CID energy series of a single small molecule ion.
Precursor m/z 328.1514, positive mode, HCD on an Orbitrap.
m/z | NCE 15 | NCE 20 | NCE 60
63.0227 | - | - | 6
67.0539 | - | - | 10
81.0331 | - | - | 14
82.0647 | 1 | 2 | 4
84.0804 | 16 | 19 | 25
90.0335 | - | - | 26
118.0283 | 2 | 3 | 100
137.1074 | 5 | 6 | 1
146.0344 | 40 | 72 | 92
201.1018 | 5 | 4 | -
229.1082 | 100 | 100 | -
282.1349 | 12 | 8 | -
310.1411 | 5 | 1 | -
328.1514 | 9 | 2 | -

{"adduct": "[M+H]+", "fragments": "229.1082 C12H13N4O+; 146.0344 C7H4N3O+; 90.0335 C6H4N+; 84.0804 C5H10N+; 81.0331 C5H5O+; 67.0539 C5H7+", "formula": "C15H17N7O2", "smiles": "O=C(c1ccc2n[nH]nc2c1)N1CCCC(n2cc(CO)nn2)C1"}
